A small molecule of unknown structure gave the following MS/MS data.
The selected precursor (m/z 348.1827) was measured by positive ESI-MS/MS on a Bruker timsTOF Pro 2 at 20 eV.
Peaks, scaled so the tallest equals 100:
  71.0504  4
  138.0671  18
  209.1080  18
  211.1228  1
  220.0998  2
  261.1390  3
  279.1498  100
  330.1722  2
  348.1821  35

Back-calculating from [M+H]+, 348.1827 - 1.0073 yields a neutral mass of 347.1754 Da.
Even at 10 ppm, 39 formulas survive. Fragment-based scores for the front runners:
C17H22FN5O2 -0.9 ppm, 100%
C20H21N5O +2.3 ppm, 100%
C16H26FNO6 +2.9 ppm, 100%
C16H29NO5S -3.5 ppm, 100%
Tied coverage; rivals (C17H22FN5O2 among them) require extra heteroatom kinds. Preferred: C20H21N5O, +2.3 ppm, RDBE 13.
Fragment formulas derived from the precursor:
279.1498 C18H19N2O+, loss of C2H3N3
261.1390 C18H17N2+, loss of C2H5N3O
209.1080 C14H13N2+, loss of C6H9N3O
138.0671 C6H8N3O+, loss of C14H14N2
71.0504 C4H7O+, loss of C16H15N5
Likely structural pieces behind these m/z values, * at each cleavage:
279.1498 *CCCC(=O)Nc1ccccc1N1CCc2ccccc21
209.1080 *Nc1ccccc1N1CCc2ccccc21
138.0671 *C(=O)CCCn1cncn1
71.0504 *CCCC(*)=O
We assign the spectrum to N-[2-(2,3-dihydro-1H-indol-1-yl)phenyl]-4-(1H-1,2,4-triazol-1-yl)butanamide, formula C20H21N5O, SMILES n1cncn1CCCC(=O)Nc1ccccc1N1CCc2ccccc21.
